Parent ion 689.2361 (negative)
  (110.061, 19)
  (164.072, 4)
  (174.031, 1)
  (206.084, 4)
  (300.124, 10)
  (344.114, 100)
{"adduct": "[2M-H]-", "formula": "C18H19NO6", "fragments": "344.114 C18H18NO6-, 300.124 C17H18NO4-, 206.084 C11H12NO3-, 164.072 C9H10NO2-, 110.061 C6H8NO-", "smiles": "COc1ccc2c(c1)OCC(C(=O)NCc1cc(C(=O)O)c(C)o1)C2", "instrument": "Bruker timsTOF Pro 2", "collision_energy": "40 eV", "ccs": "255.7"}
